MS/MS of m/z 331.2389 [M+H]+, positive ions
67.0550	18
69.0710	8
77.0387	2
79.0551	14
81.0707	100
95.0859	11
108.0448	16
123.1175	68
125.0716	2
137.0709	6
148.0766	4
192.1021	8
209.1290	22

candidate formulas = C13H30N8S (+0.6 ppm), C18H35O3P (-2.3 ppm), C20H30N2O2 (+2.7 ppm), C10H28F2N8O2 (+3.9 ppm); 13 CHNOPSFCl formulas within 10 ppm
formula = C20H30N2O2
fragments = 209.1290 C11H17N2O2+, 123.1175 C9H15+, 108.0448 C6H6NO+, 81.0707 C6H9+, 67.0550 C5H7+
smiles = CC1(C)C2CCCC2C1NCc1ccncc1OCC1CCOC1
name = rac-(1R,5S)-7,7-dimethyl-N-({3-[(oxolan-3-yl)methoxy]pyridin-4-yl}methyl)bicyclo[3.2.0]heptan-6-amine
instrument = Bruker timsTOF Pro 2
collision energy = 40 eV
ccs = 178.8
